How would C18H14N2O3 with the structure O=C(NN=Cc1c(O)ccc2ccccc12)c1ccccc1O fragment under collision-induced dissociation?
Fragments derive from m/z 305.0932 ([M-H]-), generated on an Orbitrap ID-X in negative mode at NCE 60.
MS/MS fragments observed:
mz;I(rel)
168.0454;34
167.0615;9
157.0658;71
143.0501;5
140.0507;5
136.0403;70
118.0297;100
93.0343;56
91.0186;26
44.9978;5
41.9981;65
